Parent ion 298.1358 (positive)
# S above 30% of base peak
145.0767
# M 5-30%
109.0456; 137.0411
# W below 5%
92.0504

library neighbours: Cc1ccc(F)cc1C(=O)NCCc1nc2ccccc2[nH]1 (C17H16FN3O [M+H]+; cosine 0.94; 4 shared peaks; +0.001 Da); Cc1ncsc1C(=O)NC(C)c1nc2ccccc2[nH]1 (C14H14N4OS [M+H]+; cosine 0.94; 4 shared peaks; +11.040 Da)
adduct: [M+H]+
neutral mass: 297.1277
candidate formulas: C17H16FN3O (+2.6 ppm), C13H22ClF2NO2 (-7.4 ppm), C13H25Cl2NO2 (+7.7 ppm); 25 CHNOPSFCl formulas within 10 ppm
formula: C17H16FN3O
precursor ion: C17H17FN3O+
fragments: 137.0411 C8H6FO+, 109.0456 C7H6F+
smiles: Cc1ccc(C(=O)NCCc2nc3ccccc3[nH]2)cc1F
name: N-[2-(1H-1,3-benzodiazol-2-yl)ethyl]-3-fluoro-4-methylbenzamide
instrument: Bruker timsTOF Pro 2
collision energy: 40 eV
ccs: 172.9
